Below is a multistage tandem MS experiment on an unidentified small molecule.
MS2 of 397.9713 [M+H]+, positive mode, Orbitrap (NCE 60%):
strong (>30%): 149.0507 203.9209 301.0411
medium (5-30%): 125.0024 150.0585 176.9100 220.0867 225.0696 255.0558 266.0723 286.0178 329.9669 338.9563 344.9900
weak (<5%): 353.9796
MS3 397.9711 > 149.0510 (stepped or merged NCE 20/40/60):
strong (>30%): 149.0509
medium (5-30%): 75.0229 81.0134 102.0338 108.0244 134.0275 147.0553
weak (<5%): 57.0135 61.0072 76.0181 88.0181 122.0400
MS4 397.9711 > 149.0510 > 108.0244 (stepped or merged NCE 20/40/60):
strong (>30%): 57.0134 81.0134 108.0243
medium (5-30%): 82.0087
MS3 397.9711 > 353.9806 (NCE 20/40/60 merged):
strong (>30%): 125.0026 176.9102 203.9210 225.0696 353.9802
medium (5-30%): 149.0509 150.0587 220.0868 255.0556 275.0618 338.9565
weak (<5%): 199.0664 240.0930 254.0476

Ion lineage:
C15H11BrClFN3O2+ -(C7H5BrClNO2)-> C8H6FN2+ -(C2H3N)-> C6H3FN+
C15H11BrClFN3O2+ -(CO2)-> C14H11BrClFN3+
Q: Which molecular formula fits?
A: C15H10BrClFN3O2
Q: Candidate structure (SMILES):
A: Cn1cnc2c(F)c(Nc3ccc(Br)cc3Cl)c(C(=O)O)cc21
